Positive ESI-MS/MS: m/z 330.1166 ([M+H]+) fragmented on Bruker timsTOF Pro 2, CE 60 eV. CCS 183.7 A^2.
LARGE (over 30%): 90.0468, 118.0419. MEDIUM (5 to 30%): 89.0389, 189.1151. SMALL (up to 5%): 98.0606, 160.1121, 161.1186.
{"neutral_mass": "329.1086", "formula": "C18H19NO3S", "fragments": "189.1151 C12H15NO+; 118.0419 C8H6O+; 98.0606 C5H8NO+; 90.0468 C7H6+; 89.0389 C7H5+", "rdbe": "10", "smiles": "O=C(c1ccc(CS(=O)(=O)c2ccccc2)cc1)N1CCCC1"}
